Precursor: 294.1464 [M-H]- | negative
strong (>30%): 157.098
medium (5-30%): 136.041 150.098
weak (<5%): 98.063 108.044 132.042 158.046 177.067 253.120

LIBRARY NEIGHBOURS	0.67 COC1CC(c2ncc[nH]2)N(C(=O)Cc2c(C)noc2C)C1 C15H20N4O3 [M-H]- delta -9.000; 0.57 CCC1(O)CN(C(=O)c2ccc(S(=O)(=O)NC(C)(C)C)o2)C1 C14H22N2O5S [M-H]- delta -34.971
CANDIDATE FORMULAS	C14H21N3O4 (+1.6 ppm), C12H26NO5P (-4.0 ppm), C12H18FN7O (-6.8 ppm), C14H22ClN5 (-9.1 ppm); 20 CHNOPSFCl formulas within 10 ppm
FORMULA	C14H21N3O4
NAME	1-[2-(3,5-dimethyl-1,2-oxazol-4-yl)acetyl]-2-(methoxymethyl)pyrrolidine-2-carboxamide
SMILES	COCC1(C(N)=O)CCCN1C(=O)Cc1c(C)noc1C
INSTRUMENT	Bruker timsTOF Pro 2
COLLISION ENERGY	20 eV
CCS	167.0
